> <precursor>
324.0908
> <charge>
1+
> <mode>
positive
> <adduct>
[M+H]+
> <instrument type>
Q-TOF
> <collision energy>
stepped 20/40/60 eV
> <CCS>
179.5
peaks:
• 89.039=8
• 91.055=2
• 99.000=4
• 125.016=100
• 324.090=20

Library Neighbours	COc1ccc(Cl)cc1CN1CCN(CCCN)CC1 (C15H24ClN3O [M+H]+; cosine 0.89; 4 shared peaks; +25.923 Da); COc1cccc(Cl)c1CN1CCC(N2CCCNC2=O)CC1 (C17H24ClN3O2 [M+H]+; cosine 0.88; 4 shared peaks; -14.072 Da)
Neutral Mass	323.0825
Candidate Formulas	C18H14ClN3O (+3.0 ppm), C15H18ClN3OS (-7.4 ppm), C7H16ClF2N5O5 (+8.4 ppm); 65 CHNOPSFCl formulas within 10 ppm
Formula	C18H14ClN3O
Smiles	N#Cc1nc(Cc2ccccc2)oc1NCc1ccccc1Cl
